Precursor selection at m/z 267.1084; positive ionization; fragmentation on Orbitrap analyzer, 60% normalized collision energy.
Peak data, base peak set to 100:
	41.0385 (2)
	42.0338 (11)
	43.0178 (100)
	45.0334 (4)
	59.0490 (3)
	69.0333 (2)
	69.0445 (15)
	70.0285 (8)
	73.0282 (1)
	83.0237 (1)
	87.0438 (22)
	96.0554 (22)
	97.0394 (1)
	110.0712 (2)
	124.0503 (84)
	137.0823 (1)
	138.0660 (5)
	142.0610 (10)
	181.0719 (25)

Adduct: [M+H]+. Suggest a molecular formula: C11H14N4O4. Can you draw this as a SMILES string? C(C1OCCO1)n1cnc2c1c(=O)n(C)c(=O)n2C. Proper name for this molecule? Doxofylline.
